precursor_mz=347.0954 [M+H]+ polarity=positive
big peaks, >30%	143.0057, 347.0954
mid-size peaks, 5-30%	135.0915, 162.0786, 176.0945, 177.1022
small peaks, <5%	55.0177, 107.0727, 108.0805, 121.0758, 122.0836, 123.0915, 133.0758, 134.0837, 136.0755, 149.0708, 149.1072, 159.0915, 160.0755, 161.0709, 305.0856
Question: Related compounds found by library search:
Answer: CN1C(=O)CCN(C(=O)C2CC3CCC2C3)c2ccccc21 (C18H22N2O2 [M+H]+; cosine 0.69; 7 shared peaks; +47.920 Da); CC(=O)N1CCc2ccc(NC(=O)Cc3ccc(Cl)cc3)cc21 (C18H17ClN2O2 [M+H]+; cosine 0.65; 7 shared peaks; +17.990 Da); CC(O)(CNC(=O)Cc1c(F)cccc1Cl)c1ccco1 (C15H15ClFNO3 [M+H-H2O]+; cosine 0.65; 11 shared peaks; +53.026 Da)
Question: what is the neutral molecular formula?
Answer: C18H16ClFN2O2
Question: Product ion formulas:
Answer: 177.1022 C10H13N2O+; 176.0945 C10H12N2O+; 162.0786 C9H10N2O+; 161.0709 C9H9N2O+; 143.0057 C7H5ClF+; 135.0915 C8H11N2+; 134.0837 C8H10N2+; 121.0758 C7H9N2+
Question: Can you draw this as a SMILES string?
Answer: CN1C(=O)CCc2cc(NC(=O)Cc3c(F)cccc3Cl)ccc21
Question: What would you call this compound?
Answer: 2-(2-CHLORO-6-FLUOROPHENYL)-N-(1-METHYL-2-OXO-1,2,3,4-TETRAHYDROQUINOLIN-6-YL)ACETAMIDE
Question: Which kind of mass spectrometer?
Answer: Orbitrap ID-X
Question: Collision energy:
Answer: NCE 20/60 merged
